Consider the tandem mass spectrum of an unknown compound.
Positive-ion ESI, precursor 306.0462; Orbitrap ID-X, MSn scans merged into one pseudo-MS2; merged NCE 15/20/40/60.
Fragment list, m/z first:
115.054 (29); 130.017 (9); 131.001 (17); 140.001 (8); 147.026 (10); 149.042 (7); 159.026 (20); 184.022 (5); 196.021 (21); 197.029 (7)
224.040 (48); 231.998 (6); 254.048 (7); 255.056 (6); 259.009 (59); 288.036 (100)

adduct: [M+H]+
neutral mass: 305.0390
fragments: 288.036 C14H11ClN3S+, 159.026 C10H7S+, 149.042 C9H9S+, 147.026 C9H7S+, 140.001 C5H3ClN3+, 130.017 C4H5ClN3+
neutral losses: H2O (water) to 288.036
formula: C14H12ClN3OS
rdbe: 10
smiles: OC(CNc1ncc(Cl)cn1)c1csc2ccccc12
